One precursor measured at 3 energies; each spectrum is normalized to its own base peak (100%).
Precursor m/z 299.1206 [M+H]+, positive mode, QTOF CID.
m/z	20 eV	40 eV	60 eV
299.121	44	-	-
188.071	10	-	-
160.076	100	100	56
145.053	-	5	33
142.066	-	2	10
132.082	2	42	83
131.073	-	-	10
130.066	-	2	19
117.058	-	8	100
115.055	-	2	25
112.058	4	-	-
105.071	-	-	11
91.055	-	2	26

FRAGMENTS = 188.071 C8H11FNO3+; 145.053 C9H7NO+; 142.066 C10H8N+; 132.082 C6H11FNO+; 131.073 C9H9N+; 130.066 C6H9FNO+; 117.058 C5H8FNO+
FORMULA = C14H16F2N2O3
SMILES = CN1C(=O)CC(C(=O)NCC(F)(F)CO)c2ccccc21
